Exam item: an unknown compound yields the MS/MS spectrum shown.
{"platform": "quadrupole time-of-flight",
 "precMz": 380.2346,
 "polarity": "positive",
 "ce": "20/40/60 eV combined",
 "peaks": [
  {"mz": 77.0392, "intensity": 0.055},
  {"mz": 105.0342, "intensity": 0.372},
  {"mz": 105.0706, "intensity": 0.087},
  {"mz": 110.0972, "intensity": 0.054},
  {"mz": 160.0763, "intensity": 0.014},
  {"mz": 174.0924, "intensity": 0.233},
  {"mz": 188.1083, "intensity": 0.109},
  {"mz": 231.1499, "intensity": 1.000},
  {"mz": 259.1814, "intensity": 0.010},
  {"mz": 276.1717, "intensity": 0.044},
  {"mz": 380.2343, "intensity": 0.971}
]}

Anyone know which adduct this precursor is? [M+H]+. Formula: C23H29N3O2. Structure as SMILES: CC(NC(=O)C(C)N1CCC(NC(=O)c2ccccc2)CC1)c1ccccc1.
